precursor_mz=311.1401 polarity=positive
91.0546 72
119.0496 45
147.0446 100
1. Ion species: [M+H]+
2. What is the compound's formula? C18H18N2O3
3. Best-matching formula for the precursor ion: C18H19N2O3+
4. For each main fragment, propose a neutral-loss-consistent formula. 147.0446 C9H7O2+; 119.0496 C8H7O+; 91.0546 C7H7+
5. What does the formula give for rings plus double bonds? 11
6. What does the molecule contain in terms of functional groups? amide; benzene ring
7. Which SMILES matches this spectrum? NC(=O)CCN(C(=O)c1ccc2c(c1)CCO2)c1ccccc1
8. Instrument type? Bruker timsTOF Pro 2
9. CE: 60 eV
10. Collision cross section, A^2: 171.8
